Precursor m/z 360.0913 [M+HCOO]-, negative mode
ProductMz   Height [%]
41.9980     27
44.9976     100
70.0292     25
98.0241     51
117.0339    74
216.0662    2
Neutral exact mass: 315.0929
Formula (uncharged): C17H17NO3S
Peak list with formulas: 98.0241 C4H4NO2-, 70.0292 C3H4NO-, 41.9980 CNO-
SMILES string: CC(O)(CNC(=O)c1cc2ccccc2o1)Cc1ccsc1
What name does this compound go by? N-[2-hydroxy-2-methyl-3-(thiophen-3-yl)propyl]-1-benzofuran-2-carboxamide
Instrument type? Orbitrap ID-X
Collision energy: NCE 60%
